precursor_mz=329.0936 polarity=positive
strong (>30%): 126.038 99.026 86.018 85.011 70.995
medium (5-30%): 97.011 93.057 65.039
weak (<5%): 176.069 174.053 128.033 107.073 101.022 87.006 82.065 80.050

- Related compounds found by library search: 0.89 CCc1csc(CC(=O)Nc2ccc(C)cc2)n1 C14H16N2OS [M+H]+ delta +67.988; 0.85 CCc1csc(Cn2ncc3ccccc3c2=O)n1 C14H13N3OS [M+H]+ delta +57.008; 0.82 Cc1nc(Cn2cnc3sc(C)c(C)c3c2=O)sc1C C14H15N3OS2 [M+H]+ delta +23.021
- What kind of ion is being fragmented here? [M+H]+
- Theoretical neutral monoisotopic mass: 328.0857
- What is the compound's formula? C15H15F3N2OS
- Which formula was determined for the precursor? C15H16F3N2OS+
- Give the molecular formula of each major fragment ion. 174.053 C8H7F3N+; 126.038 C6H8NS+; 97.011 C5H5S+
- Structure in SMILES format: CCc1csc(CC(=O)Nc2ccc(C)c(C(F)(F)F)c2)n1
- Which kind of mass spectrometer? Bruker timsTOF Pro 2
- Collision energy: 60 eV
- Collision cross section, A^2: 176.7
